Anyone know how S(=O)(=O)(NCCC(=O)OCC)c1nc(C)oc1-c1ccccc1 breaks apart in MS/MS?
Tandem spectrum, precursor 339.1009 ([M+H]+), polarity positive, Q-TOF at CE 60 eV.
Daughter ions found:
105.0338 100
77.0388 48
89.0389 34
116.0500 15
103.0549 9
130.0653 5
121.0288 2
